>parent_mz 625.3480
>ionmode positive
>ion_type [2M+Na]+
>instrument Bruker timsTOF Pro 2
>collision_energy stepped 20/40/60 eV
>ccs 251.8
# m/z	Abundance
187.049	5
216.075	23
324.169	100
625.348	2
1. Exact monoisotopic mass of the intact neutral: 301.1790
2. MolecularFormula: C17H23N3O2
3. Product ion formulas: 324.169 C17H23N3NaO2+, 216.075 C9H11N3NaO2+, 187.049 C8H8N2NaO2+
4. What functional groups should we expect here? amide
5. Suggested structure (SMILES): Cc1nn(C)c(=O)c(C(=O)N2CC(C3CC3)C2C2CC2)c1C
